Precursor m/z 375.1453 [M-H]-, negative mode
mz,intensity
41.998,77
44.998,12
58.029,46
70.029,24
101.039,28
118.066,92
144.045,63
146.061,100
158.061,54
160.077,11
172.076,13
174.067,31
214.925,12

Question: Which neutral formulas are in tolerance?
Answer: C15H21N8O2P (+0.2 ppm), C21H20N4O3 (-2.6 ppm), C10H25FN6O6S (-3.9 ppm); 51 CHNOPSFCl formulas within 5 ppm
Question: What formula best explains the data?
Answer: C21H20N4O3
Question: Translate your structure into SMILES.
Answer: c1(NC(=O)CCC2Cc3ccccc3NC2=O)c(-c2ccccc2)[nH][nH]c1=O
Question: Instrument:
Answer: Orbitrap ID-X
Question: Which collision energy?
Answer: NCE 60%
